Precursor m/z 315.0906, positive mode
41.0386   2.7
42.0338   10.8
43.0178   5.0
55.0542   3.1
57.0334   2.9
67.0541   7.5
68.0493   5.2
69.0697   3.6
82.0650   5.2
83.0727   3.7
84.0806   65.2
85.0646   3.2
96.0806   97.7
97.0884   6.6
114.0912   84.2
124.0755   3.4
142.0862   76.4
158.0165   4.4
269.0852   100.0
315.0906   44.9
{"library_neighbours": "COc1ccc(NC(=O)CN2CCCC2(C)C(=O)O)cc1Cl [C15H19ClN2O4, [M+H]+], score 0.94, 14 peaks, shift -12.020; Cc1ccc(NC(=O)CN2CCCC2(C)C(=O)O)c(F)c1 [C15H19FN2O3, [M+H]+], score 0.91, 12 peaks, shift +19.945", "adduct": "[M+H]+", "formula": "C14H16ClFN2O3", "fragments": "269.0852 C13H15ClFN2O+; 114.0912 C6H12NO+; 96.0806 C6H10N+", "smiles": "Clc1cc(F)ccc1NC(=O)CN1CCCC1(C)C(=O)O", "instrument": "Orbitrap ID-X, MSn scans merged into one pseudo-MS2", "collision_energy": "merged NCE 15/20/30/40/60"}
